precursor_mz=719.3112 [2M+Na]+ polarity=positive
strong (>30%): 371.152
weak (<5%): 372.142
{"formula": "C17H24N4O2S", "rdbe": "8", "instrument": "Bruker timsTOF Pro 2", "collision_energy": "stepped 20/40/60 eV", "ccs": "272.1"}
